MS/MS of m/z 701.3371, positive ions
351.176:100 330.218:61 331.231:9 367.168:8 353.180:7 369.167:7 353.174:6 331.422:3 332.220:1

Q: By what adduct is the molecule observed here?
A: [2M+H]+
Q: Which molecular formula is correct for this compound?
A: C18H26N2O3S
Q: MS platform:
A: Bruker timsTOF Pro 2
Q: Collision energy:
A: 20 eV
Q: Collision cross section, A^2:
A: 260.2
